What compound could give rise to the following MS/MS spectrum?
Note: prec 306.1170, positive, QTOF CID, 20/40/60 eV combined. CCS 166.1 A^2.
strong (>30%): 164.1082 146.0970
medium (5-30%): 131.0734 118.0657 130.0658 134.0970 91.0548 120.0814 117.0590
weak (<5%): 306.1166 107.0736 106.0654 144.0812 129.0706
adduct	[M+H]+
formula	C16H19NO3S
rdbe	8
groups	alcohol, aniline nitrogen, benzene ring
smiles	C(c1ccccc1NCCCO)S(=O)(=O)c1ccccc1
